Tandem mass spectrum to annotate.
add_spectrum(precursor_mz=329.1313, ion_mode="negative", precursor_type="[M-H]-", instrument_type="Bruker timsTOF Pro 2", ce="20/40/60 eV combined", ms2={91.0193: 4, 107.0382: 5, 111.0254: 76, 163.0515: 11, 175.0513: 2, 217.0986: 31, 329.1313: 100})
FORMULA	C18H19FN2O3
GROUPS	amide, benzene ring, pyridine, piperidine, aryl fluoride
NAME	5-[4-(2-fluorophenoxy)piperidine-1-carbonyl]-4-methyl-1,2-dihydropyridin-2-one
SMILES	Cc1cc(=O)[nH]cc1C(=O)N1CCC(Oc2ccccc2F)CC1
